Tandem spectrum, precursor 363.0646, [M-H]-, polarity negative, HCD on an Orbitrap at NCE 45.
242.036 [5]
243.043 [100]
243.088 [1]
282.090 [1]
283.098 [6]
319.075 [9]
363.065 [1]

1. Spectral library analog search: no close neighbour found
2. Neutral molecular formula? C19H13ClN4O2
3. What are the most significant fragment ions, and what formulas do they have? 319.075 C18H12ClN4-, 283.098 C18H11N4-, 243.043 C12H8ClN4-
4. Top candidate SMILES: O=C(O)c1cccc(Nc2c(-c3cccc(Cl)c3)nc3cnccn23)c1
